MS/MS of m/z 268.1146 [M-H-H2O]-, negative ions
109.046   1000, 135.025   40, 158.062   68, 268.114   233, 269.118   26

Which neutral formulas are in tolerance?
C8H20F2N5O2P (+0.6 ppm), C17H18FNO2 (+1.0 ppm), C8H21N3O8 (-1.5 ppm), C11H24Cl2FN3 (-2.4 ppm), C10H15F2N7O (+6.4 ppm); 24 CHNOPSFCl formulas within 10 ppm
Which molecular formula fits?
C17H18FNO2
Assign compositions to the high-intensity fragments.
158.062 C10H8NO-, 135.025 C8H4FO-, 109.046 C7H6F-
Annotation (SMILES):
O=C(Cc1ccc(F)cc1)NCC(O)Cc1ccccc1
Instrument:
Bruker timsTOF Pro 2
Collision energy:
20 eV
CCS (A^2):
168.4
